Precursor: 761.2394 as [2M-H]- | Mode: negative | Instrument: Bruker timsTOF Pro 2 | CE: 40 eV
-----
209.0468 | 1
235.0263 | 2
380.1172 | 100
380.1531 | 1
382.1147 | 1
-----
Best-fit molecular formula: C21H20ClN3O2. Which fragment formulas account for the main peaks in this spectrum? 380.1172 C21H19ClN3O2-.
